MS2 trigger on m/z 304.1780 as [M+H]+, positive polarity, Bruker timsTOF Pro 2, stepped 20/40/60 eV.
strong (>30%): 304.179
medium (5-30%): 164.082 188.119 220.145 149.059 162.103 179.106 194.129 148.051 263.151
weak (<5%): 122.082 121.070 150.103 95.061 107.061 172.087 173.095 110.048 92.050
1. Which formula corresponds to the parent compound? C15H21N5O2
2. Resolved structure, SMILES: COC1CC(c2nnc(C)o2)N(c2ccnc(C(C)C)n2)C1
